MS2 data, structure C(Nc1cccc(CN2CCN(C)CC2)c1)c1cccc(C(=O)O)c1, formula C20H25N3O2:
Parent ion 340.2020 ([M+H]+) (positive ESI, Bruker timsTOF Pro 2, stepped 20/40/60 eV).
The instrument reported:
strong (>30%): 222.0920 [C15H12NO+] 240.1026 [C15H14NO2+] 340.2027 [C20H26N3O2+]
medium (5-30%): 99.0922 [C5H11N2+] 135.0445 [C8H7O2+] 153.0697 154.0768 167.0828 179.0806 180.0817 [C13H10N+] 193.0891 [C14H11N+] 194.0968 [C14H12N+]
Ion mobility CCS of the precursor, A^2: 175.4
